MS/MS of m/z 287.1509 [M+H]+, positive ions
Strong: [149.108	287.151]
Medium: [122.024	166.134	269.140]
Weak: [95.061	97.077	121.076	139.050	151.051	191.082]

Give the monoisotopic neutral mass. 286.1430
Predicted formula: C15H18N4O2
Determine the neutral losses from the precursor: H2O (water) to 269.140
Structure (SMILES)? Cn1nccc1C1CCCCN1C(=O)c1ccc[nH]c1=O
Instrument: Bruker timsTOF Pro 2
Energy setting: 20 eV
Collision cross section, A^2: 172.2
